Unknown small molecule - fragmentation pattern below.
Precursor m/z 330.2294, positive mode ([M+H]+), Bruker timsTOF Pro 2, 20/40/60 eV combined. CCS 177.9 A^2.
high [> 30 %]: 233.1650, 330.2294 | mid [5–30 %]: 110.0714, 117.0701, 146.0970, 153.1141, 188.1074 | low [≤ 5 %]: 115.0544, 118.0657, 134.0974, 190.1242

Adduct [M+H]+ -> M = 330.2294 - 1.0073 = 329.2221 Da
My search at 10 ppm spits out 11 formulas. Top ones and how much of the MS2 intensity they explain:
C18H27N5O +1.7 ppm, 100%
C15H28FN5O2 -1.8 ppm, 30%
C16H32N3O2P -3.3 ppm, 26%
C17H31NO5 +5.8 ppm, 43%
Assigned: C18H27N5O; ppm error +1.7; rings + double bonds 8.
With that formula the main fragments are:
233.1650 C14H21N2O+, loss of C4H7N3
153.1141 C7H13N4+, loss of C11H15NO
146.0970 C10H12N+, loss of C8H16N4O
117.0701 C9H9+, loss of C9H19N5O
110.0714 C5H8N3+, loss of C13H20N2O
Substructure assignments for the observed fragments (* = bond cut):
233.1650 *CN(C)CC1OCCN(C)C1c1ccccc1
153.1141 *CN(C)Cc1nnc(C)n1C
146.0970 *CCN(C)C(*)c1ccccc1
110.0714 *Cc1nnc(C)n1C
Matched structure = [(4,5-dimethyl-4H-1,2,4-triazol-3-yl)methyl](methyl){[(2S,3S)-4-methyl-3-phenylmorpholin-2-yl]methyl}amine, C18H27N5O, Cc1nnc(CN(C)CC2OCCN(C)C2c2ccccc2)n1C
